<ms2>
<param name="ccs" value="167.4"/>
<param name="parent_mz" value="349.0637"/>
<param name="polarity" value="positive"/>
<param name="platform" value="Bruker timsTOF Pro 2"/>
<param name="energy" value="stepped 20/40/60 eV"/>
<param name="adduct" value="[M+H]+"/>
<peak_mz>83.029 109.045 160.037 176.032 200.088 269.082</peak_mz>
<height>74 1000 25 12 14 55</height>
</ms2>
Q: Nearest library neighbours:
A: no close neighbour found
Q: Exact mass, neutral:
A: 348.0556
Q: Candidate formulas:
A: C14H12F4N2O2S (+2.5 ppm), C15H8N8OS (+6.5 ppm), C16H22Cl2S2 (+7.0 ppm); 133 CHNOPSFCl formulas within 10 ppm
Q: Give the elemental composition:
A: C14H12F4N2O2S
Q: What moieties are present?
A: aniline nitrogen; sulfonamide; benzene ring; trifluoromethyl; aryl fluoride
Q: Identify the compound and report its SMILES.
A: NS(=O)(=O)c1ccc(NCc2ccccc2F)cc1C(F)(F)F
